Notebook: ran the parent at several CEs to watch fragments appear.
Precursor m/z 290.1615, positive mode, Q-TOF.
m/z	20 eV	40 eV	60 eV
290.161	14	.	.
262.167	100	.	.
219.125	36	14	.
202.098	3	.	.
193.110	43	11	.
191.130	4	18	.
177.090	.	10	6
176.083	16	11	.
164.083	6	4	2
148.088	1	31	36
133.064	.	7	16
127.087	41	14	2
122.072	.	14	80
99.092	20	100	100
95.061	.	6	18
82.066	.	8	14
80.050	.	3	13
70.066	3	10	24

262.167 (C13H20N5O+) is most intense at low collision energy but is overtaken by 99.092 (C5H11N2+) at high collision energy.
Precursor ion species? [M+H]+
Which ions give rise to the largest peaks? 262.167 C13H20N5O+, 219.125 C11H15N4O+, 193.110 C9H13N4O+, 191.130 C10H15N4+, 176.083 C9H10N3O+, 148.088 C8H10N3+, 127.087 C6H11N2O+, 122.072 C6H8N3+
Molecular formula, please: C14H19N5O2
Structure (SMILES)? Cc1c(-c2cc(CN3CCNC(=O)C3C)on2)cnn1C
